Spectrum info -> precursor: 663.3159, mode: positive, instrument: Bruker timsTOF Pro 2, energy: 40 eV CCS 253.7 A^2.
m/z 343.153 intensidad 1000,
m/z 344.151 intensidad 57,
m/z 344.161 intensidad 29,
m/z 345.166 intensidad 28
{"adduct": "[2M+Na]+", "neutral_mass": "320.1637", "formula": "C19H20N4O", "rdbe": "12"}
